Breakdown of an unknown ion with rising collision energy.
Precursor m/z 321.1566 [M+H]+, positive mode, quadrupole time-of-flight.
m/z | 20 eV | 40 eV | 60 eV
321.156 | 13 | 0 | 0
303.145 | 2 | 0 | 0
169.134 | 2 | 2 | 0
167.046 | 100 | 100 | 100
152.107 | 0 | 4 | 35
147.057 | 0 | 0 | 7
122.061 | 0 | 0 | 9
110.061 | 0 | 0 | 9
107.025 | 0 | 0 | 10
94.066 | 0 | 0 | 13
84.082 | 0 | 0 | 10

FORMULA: C15H20N4O4
SMILES: COc1ncnc(OC)c1C(=O)NCC1CC(=O)N(C2CC2)C1
